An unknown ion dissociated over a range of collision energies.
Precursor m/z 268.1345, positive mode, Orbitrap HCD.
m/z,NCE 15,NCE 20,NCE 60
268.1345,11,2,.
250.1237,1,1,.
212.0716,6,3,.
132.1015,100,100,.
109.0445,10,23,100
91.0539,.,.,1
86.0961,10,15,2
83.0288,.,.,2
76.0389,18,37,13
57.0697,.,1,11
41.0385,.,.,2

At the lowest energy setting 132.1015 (C6H14NO2+) is the base peak; at the highest, 109.0445 (C7H6F+) is.
Q: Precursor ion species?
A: [M+H]+
Q: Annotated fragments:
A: 132.1015 C6H14NO2+, 109.0445 C7H6F+, 86.0961 C5H12N+, 76.0389 C2H6NO2+, 57.0697 C4H9+
Q: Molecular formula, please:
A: C14H18FNO3
Q: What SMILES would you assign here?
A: CCC(C)N(CC(=O)O)C(=O)Cc1ccccc1F
